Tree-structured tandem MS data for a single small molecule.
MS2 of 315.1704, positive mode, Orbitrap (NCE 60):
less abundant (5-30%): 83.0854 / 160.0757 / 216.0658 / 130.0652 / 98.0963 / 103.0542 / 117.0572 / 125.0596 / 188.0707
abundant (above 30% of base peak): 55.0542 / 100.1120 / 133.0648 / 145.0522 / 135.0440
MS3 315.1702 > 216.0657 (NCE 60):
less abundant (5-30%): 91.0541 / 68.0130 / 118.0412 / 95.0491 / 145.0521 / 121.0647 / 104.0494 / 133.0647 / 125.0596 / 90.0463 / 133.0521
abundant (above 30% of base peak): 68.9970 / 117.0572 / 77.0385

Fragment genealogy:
C18H23N2O3+ -(C6H13N)-> C12H10NO3+
Adduct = [M+H]+
Formula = C18H22N2O3
Smiles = COc1cccc(-c2cc(CC(=O)N3CCCCC3C)no2)c1
